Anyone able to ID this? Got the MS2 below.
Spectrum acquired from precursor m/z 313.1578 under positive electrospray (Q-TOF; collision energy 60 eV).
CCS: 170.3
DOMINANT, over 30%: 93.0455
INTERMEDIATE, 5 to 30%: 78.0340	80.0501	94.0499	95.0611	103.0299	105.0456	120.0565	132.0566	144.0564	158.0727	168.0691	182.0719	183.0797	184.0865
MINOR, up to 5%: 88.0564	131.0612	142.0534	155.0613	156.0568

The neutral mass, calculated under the [M+H]+ assumption, is 313.1578 - 1.0073 = 312.1505 Da.
Within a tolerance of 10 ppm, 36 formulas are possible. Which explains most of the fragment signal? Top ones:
C15H24N2O3S -0.8 ppm, 96%
C13H18F2N6O -1.6 ppm, 96%
C16H17FN6 +2.1 ppm, 98%
Result: C16H17FN6 (+2.1 ppm, RDBE 11). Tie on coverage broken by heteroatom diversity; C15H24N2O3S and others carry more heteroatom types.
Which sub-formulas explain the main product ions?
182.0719 C11H8N3+, loss of C5H10FN3
132.0566 C7H6N3+, loss of C9H12FN3
120.0565 C6H6N3+, loss of C10H12FN3
103.0299 C6H3N2+, loss of C10H15FN4
95.0611 C5H7N2+, loss of C11H11FN4
93.0455 C5H5N2+, loss of C11H13FN4
80.0501 C5H6N+, loss of C11H12FN5
Pretty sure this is 2-({[(2S,4S)-4-fluoro-1-[(pyrimidin-5-yl)methyl]pyrrolidin-2-yl]methyl}amino)pyridine-3-carbonitrile, C16H17FN6, SMILES c1(CN2CC(F)CC2CNc2ncccc2C#N)cncnc1.
